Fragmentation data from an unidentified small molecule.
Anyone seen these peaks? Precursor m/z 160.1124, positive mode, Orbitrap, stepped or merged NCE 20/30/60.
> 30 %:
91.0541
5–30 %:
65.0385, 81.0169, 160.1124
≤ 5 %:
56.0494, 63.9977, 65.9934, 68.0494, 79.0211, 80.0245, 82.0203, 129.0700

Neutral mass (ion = [M+H]+): 160.1124 - 1.0073 = 159.1051 Da.
Nothing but C11H13N fits inside 5 ppm (+2.0 ppm off, RDBE 6).
Diagnostic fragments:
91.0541 C7H7+, loss of C4H7N; benzyl/tropylium
65.0385 C5H5+, loss of C6H9N
Fragment-to-structure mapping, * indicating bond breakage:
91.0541 *Cc1ccccc1
Which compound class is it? Benzenoids > Benzene and substituted derivatives > Phenylmethylamines
Which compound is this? pargyline, C11H13N, SMILES C#CCN(C)Cc1ccccc1.
